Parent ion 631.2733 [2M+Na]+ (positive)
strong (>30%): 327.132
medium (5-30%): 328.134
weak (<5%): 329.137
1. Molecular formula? C16H20N2O4
2. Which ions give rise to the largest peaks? 327.132 C16H20N2NaO4+
3. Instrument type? Bruker timsTOF Pro 2
4. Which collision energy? 20 eV
5. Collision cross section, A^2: 241.6
